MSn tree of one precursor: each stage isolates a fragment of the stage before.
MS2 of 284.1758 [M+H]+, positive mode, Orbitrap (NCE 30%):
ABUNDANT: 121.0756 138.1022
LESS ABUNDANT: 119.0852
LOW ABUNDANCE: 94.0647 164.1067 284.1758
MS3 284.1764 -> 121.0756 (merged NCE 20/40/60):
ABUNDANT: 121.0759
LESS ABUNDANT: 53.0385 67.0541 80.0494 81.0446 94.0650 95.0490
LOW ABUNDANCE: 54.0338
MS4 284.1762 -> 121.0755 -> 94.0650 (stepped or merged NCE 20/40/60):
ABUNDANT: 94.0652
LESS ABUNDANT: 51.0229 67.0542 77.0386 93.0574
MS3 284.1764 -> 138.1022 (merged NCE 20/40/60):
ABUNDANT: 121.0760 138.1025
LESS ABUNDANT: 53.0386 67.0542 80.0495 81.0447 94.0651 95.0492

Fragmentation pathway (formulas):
C17H22N3O+ -(C10H13NO)-> C7H9N2+ -(CHN)-> C6H8N+
C17H22N3O+ -(C10H10O)-> C7H12N3+
1. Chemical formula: C17H21N3O
2. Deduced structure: CCc1cccc(CC(=O)NC2CCc3[nH]ncc3C2)c1
